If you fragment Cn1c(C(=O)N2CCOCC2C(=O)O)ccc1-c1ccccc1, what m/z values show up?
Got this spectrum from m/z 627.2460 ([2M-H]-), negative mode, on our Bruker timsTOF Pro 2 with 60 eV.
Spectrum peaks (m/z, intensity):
mz_array: [154.0654,156.0817,200.0713]
intensity_array: [0.05,1.00,0.64]
label: ["C11H8N-","C11H10N-",null]
